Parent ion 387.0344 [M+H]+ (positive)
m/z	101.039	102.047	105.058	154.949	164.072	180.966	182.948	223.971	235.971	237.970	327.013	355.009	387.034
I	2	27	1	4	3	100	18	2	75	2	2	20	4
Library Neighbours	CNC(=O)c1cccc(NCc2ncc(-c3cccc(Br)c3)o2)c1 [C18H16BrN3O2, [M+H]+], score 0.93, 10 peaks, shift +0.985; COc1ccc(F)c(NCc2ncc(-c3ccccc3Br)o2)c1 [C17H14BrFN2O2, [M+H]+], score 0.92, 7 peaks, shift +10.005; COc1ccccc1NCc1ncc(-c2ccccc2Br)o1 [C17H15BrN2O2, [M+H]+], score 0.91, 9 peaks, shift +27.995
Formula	C18H15BrN2O3
Smiles	c1ccc(NCc2ncc(-c3ccccc3Br)o2)cc1C(=O)OC
Instrument	Bruker timsTOF Pro 2
Collision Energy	stepped 20/40/60 eV
Ccs	183.1
